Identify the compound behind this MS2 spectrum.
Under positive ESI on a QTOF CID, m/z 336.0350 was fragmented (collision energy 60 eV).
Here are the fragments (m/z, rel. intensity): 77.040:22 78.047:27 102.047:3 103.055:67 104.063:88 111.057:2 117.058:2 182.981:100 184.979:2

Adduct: [M+H]+
Formula: C14H14BrN3O2
Smiles: Cc1cccc(CNC(=O)c2ccc(=O)n(C)n2)c1Br
